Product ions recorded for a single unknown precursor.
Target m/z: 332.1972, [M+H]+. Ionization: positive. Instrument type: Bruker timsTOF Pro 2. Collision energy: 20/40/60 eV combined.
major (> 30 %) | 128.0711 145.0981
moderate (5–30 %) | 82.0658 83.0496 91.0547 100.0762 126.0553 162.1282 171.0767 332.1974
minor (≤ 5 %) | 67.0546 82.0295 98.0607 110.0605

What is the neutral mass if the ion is [M+H]+? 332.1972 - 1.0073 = 331.1899 Da.
Exam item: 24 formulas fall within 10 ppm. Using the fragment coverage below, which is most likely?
C18H25N3O3 +1.0 ppm, 100%
C15H26FN3O4 -2.4 ppm, 100%
C12H26N7O2P +4.1 ppm, 100%
C11H22FN9O2 +5.7 ppm, 100%
C15H29N3O3S -9.2 ppm, 100%
Fragment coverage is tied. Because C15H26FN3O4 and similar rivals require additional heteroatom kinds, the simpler C18H25N3O3 is chosen (+1.0 ppm; RDBE 8).
Consistent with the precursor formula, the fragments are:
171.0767 C7H11N2O3+, loss of C11H15N
162.1282 C11H16N+, loss of C7H10N2O3
145.0981 C6H13N2O2+, loss of C12H13NO
128.0711 C6H10NO2+, loss of C12H16N2O
126.0553 C6H8NO2+, loss of C12H18N2O
100.0762 C5H10NO+, loss of C13H16N2O2
91.0547 C7H7+, loss of C11H19N3O3; benzyl/tropylium
These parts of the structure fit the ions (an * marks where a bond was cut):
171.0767 *C(=O)NCC1CCC(C(N)=O)O1
162.1282 *NC1CCCC1c1ccccc1
145.0981 *NCC1CCC(C(N)=O)O1
128.0711 *CC1CCC(C(N)=O)O1
So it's NC(=O)C1CCC(CNC(=O)NC2CCCC2c2ccccc2)O1, which fits C18H25N3O3.
